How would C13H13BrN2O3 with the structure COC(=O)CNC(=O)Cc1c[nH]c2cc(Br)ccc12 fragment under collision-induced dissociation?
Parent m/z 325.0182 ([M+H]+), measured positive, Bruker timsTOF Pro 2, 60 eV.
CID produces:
**major, over 30%** 129.058 [C9H7N+]; 207.976 [C9H7BrN+]
**moderate, 5 to 30%** 102.047; 128.050 [C9H6N+]
**minor, up to 5%** 103.042
Collision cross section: 168.3
